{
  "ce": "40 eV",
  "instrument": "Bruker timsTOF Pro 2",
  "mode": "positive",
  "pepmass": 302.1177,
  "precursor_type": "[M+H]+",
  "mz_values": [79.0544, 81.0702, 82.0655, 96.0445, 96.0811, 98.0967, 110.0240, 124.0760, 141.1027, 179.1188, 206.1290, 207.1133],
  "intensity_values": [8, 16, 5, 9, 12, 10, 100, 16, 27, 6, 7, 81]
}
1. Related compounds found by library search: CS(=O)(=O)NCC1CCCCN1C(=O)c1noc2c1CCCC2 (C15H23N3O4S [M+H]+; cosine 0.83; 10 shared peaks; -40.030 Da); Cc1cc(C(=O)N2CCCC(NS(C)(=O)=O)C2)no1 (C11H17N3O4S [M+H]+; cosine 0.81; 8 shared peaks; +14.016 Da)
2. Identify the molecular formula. C12H19N3O4S
3. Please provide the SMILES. Cc1cc(C(=O)N2CCCCC2CNS(C)(=O)=O)no1
